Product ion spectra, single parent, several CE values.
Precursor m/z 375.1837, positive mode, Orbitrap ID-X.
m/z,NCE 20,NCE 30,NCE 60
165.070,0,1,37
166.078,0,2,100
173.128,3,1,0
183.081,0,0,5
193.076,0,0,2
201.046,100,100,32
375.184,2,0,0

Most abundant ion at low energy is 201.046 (C13H10Cl+); at high energy it is 166.078 (C13H10+).
Question: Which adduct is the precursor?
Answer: [M+H]+
Question: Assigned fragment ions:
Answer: 201.046 C13H10Cl+; 166.078 C13H10+; 165.070 C13H9+
Question: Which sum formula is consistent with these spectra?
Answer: C21H27ClN2O2
Question: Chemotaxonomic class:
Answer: Benzene and substituted derivatives / Diphenylmethanes
Question: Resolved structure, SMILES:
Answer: OCCOCCN1CCN(C(c2ccccc2)c2ccc(Cl)cc2)CC1
Question: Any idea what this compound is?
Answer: hydroxyzine
